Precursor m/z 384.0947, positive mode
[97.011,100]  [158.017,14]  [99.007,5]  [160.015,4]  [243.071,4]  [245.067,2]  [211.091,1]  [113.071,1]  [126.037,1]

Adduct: [M+H]+
Neutral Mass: 383.0871
Candidate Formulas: C17H19ClFN3O2S (+1.0 ppm), C12H19FN3O8P (-5.1 ppm), C12H13F4N5O5 (+5.6 ppm), C14H17N5O6S (-6.6 ppm), C17H16ClF2N3O3 (+6.8 ppm); 153 CHNOPSFCl formulas within 10 ppm
Formula: C17H19ClFN3O2S
Precursor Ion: C17H20ClFN3O2S+
Fragments: 158.017 C7H6ClFN+; 97.011 C5H5S+
Smiles: CCN(CC(=O)NCc1cccs1)CC(=O)Nc1cc(Cl)ccc1F
Name: 2-({[(5-chloro-2-fluorophenyl)carbamoyl]methyl}(ethyl)amino)-N-[(thiophen-2-yl)methyl]acetamide
Instrument: Bruker timsTOF Pro 2
Collision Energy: 40 eV
Ccs: 194.3
